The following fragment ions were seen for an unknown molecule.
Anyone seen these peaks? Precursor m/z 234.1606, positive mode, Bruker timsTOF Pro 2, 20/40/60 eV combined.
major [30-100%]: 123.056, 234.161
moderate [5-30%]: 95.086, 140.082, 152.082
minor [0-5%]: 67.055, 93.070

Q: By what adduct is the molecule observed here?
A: [M+H-H2O]+
Q: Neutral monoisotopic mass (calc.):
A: 251.1634
Q: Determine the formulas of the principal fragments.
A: 152.082 C7H10N3O+, 140.082 C6H10N3O+, 123.056 C6H7N2O+, 95.086 C7H11+
Q: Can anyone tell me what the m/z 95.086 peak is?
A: C7H11+
Q: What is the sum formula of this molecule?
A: C13H21N3O2
Q: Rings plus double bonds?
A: 5
Q: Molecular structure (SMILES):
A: Cc1cc(C(=O)NCC2CCCCC2O)nn1C
